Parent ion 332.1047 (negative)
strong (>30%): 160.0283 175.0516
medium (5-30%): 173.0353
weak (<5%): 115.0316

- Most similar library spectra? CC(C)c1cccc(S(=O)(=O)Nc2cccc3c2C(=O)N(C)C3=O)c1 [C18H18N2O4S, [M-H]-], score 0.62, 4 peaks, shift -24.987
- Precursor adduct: [M-H]-
- Formula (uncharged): C19H15N3O3
- Enter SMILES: CN1C(=O)c2ccc(NC(=O)Cc3c[nH]c4ccccc34)cc2C1=O
- Instrument: Bruker timsTOF Pro 2
- Collision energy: 60 eV
- CCS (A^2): 186.1
